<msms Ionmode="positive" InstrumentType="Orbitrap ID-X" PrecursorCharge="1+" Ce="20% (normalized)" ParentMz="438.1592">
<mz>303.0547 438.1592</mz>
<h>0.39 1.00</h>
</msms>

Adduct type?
[M+H]+
Write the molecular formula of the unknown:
C22H23N5O3S
How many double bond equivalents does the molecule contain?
14
Molecular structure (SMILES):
COc1cccc2cc(-c3nnc(SCC(=O)Nc4ccccc4C(C)C)n3N)oc12
